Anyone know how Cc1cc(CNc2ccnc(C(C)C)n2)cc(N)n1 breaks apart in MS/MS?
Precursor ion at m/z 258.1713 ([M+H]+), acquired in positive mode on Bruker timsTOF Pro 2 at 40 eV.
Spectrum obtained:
strong (>30%): 94.066 [C6H8N+] 121.076 [C7H9N2+] 122.084 [C7H10N2+]
medium (5-30%): 80.050 104.050 [C7H6N+] 138.103 [C7H12N3+] 242.140 [C13H16N5+] 258.174 [C14H20N5+]
CCS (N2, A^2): 169.6
